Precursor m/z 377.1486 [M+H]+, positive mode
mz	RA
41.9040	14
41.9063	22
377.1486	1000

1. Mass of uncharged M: 376.1415
2. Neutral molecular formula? C17H21ClN6O2
3. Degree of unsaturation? 10
4. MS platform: Orbitrap ID-X
5. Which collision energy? 20% (normalized)
